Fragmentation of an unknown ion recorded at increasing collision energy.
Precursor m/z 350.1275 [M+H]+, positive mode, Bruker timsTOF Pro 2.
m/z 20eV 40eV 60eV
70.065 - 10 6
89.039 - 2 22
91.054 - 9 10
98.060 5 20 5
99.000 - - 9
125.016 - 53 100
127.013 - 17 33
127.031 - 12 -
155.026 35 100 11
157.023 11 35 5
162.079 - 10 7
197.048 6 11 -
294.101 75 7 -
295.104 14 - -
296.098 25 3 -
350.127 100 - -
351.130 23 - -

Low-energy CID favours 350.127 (C17H21ClN3O3+), whereas high-energy CID favours 125.016 (C7H6Cl+).
Formula: C17H20ClN3O3
Name: 1-(3-{3-[(5-chloro-2-methoxyphenyl)methyl]-1,2,4-oxadiazol-5-yl}pyrrolidin-1-yl)propan-1-one
Smiles: n1oc(C2CCN(C(=O)CC)C2)nc1Cc1cc(Cl)ccc1OC
